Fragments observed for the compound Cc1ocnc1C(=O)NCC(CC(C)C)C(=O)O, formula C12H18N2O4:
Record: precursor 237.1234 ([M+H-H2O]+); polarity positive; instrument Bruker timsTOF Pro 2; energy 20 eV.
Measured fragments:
83.0864 : 5 = C6H11+;
93.0703 : 29 = C7H9+;
110.0243 : 100 = C5H4NO2+;
111.0808 : 26 = C7H11O+;
127.0498 : 3 = C5H7N2O2+;
139.0505 : 80 = C6H7N2O2+;
237.1249 : 4 = C12H17N2O3+
